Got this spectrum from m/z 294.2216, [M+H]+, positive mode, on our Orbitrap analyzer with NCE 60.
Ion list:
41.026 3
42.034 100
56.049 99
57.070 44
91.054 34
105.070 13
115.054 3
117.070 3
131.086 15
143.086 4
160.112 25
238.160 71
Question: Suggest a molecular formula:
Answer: C21H27N
Question: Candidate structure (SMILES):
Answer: CC(C)(C)N1CCC(c2ccccc2)(c2ccccc2)CC1
Question: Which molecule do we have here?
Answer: Budipine
